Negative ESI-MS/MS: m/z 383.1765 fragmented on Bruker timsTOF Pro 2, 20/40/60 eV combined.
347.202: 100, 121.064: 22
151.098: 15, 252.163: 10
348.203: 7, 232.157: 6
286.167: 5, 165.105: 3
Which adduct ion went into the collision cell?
[M+Cl]-
Q: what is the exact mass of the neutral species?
348.2074
Candidate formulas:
C17H25FN6O (-0.8 ppm), C19H29ClN4 (-2.8 ppm), C12H28N8O2S (+4.3 ppm); 29 CHNOPSFCl formulas within 10 ppm
Elemental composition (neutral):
C17H25FN6O
Putative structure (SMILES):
Cc1cc(CN2CC(F)CC2CN(C)Cc2nc(C3CC3)n[nH]2)on1
